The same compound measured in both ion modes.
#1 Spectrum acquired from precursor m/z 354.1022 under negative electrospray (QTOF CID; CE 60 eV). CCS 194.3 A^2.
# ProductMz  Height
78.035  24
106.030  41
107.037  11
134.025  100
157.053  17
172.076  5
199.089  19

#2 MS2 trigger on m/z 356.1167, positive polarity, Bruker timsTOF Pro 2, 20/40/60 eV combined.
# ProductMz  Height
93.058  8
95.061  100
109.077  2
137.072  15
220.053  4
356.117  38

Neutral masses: 355.1095 from 354.1022 as [M-H]-, 355.1094 from 356.1167 as [M+H]+.
formula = C19H18ClN3O2
fragments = from the [M+H]+ precursor, 220.053 C12H11ClNO+, 137.072 C7H9N2O+, 95.061 C5H7N2+, 93.058 C6H7N+
smiles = C(CC(=O)Nc1ccc(Oc2ccccc2Cl)cc1)c1cnn(C)c1
